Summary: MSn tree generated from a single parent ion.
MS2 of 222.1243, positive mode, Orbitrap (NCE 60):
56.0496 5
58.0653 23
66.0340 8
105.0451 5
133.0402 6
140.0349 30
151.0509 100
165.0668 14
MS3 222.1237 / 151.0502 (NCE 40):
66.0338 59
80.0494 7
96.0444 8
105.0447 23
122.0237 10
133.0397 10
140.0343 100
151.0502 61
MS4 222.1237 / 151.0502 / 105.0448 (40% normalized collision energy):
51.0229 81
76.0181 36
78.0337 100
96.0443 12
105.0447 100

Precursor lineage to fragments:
C11H16N3O2+, minus C4H9N gives C7H7N2O2+, minus CH2O2 gives C6H5N2+
Question: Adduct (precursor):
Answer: [M+H]+
Question: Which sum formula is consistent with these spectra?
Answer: C11H15N3O2
Question: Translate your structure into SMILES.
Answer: O=C(O)c1ccnc(N2CCCNCC2)c1
